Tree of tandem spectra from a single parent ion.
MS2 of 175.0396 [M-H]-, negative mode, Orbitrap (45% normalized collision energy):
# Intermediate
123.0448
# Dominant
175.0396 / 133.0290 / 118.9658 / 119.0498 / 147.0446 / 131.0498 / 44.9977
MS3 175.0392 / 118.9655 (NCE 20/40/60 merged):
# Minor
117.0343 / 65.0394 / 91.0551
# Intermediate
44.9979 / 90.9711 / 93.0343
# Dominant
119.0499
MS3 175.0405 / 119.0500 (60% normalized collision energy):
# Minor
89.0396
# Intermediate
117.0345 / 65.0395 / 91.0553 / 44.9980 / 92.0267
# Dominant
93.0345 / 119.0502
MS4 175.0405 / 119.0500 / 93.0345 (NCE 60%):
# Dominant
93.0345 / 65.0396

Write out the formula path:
C10H7O3-, minus C2O2 gives C8H7O-, minus C2H2 gives C6H5O-
1. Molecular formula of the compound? C10H8O3
2. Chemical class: Phenylpropanoids and polyketides > Coumarins and derivatives > Hydroxycoumarins
3. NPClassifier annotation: Shikimates and Phenylpropanoids / Coumarins / Simple coumarins
4. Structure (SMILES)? c1c(O)ccc2c(C)cc(=O)oc12
5. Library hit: 4-methylumbelliferone
